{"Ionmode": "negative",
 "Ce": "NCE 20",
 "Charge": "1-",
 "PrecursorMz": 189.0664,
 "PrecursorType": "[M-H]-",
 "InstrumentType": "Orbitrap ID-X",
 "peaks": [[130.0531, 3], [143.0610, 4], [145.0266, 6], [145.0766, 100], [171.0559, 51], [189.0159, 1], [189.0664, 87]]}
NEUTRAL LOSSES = H2O (water) to 171.0559; CO2 (carbon dioxide) to 145.0766; CH2O2 (formic acid (or H2O + CO)) to 143.0610
FORMULA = C10H10N2O2
SMILES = O=C(O)CCc1nc2ccccc2[nH]1
NAME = Procodazole
